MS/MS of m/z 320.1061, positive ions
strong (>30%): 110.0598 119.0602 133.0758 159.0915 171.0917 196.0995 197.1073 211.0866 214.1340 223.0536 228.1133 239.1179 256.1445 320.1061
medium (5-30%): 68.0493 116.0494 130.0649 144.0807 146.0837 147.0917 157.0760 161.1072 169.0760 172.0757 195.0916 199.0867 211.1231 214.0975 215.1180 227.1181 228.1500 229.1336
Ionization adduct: [M+H]+. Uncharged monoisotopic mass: 319.0991. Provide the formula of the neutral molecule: C15H17N3O3S. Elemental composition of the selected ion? C15H18N3O3S+. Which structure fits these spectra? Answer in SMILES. Cc1noc(C)c1CN1c2ccccc2N(C2CC2)S1(=O)=O. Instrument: Orbitrap ID-X. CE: NCE 20%.
